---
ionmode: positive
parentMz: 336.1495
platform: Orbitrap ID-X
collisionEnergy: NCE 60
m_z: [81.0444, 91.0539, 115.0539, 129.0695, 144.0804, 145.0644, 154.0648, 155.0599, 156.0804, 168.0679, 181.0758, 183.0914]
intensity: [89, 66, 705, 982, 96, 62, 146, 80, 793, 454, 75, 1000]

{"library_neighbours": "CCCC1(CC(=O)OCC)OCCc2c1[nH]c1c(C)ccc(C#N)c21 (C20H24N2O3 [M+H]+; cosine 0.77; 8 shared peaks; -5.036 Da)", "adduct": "[M+H]+", "formula": "C20H18FN3O", "fragments": "183.0914 C12H11N2+; 168.0679 C11H8N2+; 156.0804 C11H10N+; 154.0648 C11H8N+; 115.0539 C9H7+", "diagnostic_ions": "91.0539 = benzyl/tropylium", "smiles": "O=C(Cc1ccccc1F)N1CCc2[nH]cnc2C1c1ccccc1", "name": "2-(2-FLUOROPHENYL)-1-{4-PHENYL-1H,4H,5H,6H,7H-IMIDAZO[4,5-C]PYRIDIN-5-YL}ETHAN-1-ONE"}
